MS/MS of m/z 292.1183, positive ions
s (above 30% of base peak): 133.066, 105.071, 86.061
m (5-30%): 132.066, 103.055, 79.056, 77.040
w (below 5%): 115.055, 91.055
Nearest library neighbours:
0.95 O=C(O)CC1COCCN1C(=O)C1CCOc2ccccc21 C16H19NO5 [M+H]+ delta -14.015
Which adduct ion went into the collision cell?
[M+H]+
Formula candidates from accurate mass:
C11H13F4N5 (+1.1 ppm), C8H17N7O3S (-1.2 ppm), C15H17NO5 (+1.2 ppm), C16H21NS2 (-1.8 ppm), C16H18FNOS (+5.9 ppm); 27 CHNOPSFCl formulas within 10 ppm
Formula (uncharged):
C15H17NO5
Are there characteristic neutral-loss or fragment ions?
91.055 = benzyl/tropylium, 77.040 = phenyl
Write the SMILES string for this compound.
C1CN(C(=O)C2COc3ccccc3C2)C(C(=O)O)CO1
Instrument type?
Bruker timsTOF Pro 2
Collision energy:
40 eV
Collision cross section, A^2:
163.3
